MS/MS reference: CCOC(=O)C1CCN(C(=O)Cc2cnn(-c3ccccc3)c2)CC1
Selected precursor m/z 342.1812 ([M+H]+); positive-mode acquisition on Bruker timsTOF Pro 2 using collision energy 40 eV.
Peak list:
#1 [84.0821,11] "C5H10N+"
#2 [112.0765,31] "C6H10NO+"
#3 [117.0584,2] "C8H7N+"
#4 [128.0504,5] "C9H6N+"
#5 [130.0662,7]
#6 [130.0872,4] "C6H12NO2+"
#7 [157.0768,100] "C10H9N2+"
#8 [158.1185,22] "C8H16NO2+"
#9 [185.0718,6] "C11H9N2O+"
